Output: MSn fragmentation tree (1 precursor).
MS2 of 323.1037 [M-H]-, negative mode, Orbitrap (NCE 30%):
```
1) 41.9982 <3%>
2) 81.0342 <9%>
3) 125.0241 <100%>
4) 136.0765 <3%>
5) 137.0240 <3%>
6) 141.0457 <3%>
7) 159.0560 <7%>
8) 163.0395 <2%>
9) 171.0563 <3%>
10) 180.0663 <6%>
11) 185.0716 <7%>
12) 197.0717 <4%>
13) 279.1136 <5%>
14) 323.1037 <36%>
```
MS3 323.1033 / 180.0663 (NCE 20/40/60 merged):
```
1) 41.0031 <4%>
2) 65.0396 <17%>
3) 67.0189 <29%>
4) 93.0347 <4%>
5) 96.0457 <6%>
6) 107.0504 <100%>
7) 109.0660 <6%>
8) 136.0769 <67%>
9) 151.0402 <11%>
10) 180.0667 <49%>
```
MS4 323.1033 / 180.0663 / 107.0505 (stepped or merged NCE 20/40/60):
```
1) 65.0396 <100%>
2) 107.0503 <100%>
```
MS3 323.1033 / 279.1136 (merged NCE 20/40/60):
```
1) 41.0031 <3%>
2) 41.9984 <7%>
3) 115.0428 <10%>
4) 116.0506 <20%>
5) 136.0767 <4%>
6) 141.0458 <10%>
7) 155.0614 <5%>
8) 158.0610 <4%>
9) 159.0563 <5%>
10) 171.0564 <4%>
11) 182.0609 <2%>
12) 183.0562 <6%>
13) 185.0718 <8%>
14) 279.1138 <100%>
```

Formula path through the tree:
C18H15N2O4-, minus C9H5NO gives C9H10NO3-, minus C2H3NO2 gives C7H7O-
C18H15N2O4-, minus CO2 gives C17H15N2O2-
1. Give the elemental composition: C18H16N2O4
2. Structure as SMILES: Cc1cc(OC2CN(C(=O)c3ccc4[nH]ccc4c3)C2)cc(=O)o1
